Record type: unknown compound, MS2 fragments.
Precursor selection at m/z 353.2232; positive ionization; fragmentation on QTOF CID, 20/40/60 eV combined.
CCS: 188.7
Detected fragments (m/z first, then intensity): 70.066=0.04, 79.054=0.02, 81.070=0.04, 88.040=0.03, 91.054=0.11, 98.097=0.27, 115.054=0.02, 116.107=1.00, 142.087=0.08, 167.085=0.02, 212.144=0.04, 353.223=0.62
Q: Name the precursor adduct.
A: [M+H]+
Q: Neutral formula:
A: C22H28N2O2
Q: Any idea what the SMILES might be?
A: O=C(NCCC(c1ccccc1)c1ccccc1)N1CCCC(CO)C1
